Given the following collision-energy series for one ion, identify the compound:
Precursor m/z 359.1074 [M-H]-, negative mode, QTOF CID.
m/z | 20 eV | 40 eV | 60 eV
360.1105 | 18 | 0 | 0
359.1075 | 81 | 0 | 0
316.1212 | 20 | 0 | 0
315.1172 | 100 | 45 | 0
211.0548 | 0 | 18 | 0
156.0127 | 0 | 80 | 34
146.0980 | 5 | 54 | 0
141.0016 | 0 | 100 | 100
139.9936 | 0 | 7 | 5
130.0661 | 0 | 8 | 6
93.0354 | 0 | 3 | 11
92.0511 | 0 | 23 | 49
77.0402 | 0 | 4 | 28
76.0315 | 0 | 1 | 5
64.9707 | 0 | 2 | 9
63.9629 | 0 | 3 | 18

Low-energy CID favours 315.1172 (C17H19N2O2S-), whereas high-energy CID favours 141.0016 (C6H5O2S-).
Fragments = 315.1172 C17H19N2O2S-; 211.0548 C9H11N2O2S-; 156.0127 C6H6NO2S-; 146.0980 C10H12N-; 141.0016 C6H5O2S-; 93.0354 C6H5O-; 77.0402 C6H5-; 63.9629 O2S-
Formula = C18H20N2O4S
Smiles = c1cc(S(=O)(=O)NCCN2CCc3ccccc3C2)ccc1C(=O)O
